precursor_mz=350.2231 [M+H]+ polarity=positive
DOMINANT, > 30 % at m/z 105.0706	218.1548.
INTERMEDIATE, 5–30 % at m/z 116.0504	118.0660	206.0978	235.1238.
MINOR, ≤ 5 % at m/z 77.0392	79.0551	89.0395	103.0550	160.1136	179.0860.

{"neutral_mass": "349.2154", "formula": "C22H27N3O", "diagnostic_ions": "77.0392 = phenyl", "groups": "secondary amine, tertiary amine, nitrile, benzene ring, morpholine", "smiles": "CC1CN(Cc2ccccc2CNCc2cccc(C#N)c2)CC(C)O1", "instrument": "Bruker timsTOF Pro 2", "collision_energy": "40 eV", "ccs": "183.4"}
